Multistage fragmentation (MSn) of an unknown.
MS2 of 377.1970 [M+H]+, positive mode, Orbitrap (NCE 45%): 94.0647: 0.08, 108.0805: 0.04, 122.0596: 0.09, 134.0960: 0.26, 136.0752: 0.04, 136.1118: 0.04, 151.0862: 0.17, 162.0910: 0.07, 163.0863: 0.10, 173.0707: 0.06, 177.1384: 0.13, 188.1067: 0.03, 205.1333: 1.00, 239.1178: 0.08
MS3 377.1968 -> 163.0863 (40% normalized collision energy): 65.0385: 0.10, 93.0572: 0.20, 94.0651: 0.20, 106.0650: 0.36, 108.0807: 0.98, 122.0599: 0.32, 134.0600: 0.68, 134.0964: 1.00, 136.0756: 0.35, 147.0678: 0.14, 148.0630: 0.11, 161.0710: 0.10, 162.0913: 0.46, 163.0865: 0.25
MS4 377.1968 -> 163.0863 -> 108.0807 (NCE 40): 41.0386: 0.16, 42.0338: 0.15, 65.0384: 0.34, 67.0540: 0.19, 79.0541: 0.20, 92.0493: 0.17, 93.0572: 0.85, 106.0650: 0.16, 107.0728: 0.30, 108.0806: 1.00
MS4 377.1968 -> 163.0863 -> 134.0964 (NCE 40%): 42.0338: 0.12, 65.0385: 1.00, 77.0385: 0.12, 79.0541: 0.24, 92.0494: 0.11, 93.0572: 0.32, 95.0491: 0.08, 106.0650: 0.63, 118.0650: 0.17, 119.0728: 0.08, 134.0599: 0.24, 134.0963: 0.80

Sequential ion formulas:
C22H25N4O2+ -(C13H14N2O)-> C9H11N2O+ -(C2HNO)-> C7H10N+
FORMULA: C22H24N4O2
SMILES: Cn1ccc(CN2CCC(n3nc(-c4ccccc4)ccc3=O)CC2)cc1=O
